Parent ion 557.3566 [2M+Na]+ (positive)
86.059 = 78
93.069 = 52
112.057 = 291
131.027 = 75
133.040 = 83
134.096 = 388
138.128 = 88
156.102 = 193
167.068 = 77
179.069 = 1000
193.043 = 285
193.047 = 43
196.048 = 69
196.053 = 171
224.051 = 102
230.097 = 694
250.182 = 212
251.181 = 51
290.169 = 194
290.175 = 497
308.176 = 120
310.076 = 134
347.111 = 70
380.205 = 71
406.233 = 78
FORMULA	C15H25NO3
FRAGMENTS	250.182 C15H24NO2+; 179.069 C8H12NaO3+; 167.068 C7H12NaO3+; 156.102 C8H14NO2+; 138.128 C9H16N+; 134.096 C9H12N+; 93.069 C7H9+; 86.059 C4H8NO+
GROUPS	carboxylic acid; amide; pyrrolidine
NAME	2,2-diethyl-4-{octahydrocyclopenta[b]pyrrol-1-yl}-4-oxobutanoic acid
SMILES	CCC(CC)(CC(=O)N1CCC2CCCC21)C(=O)O
INSTRUMENT	Bruker timsTOF Pro 2
COLLISION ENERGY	60 eV
CCS	290.6
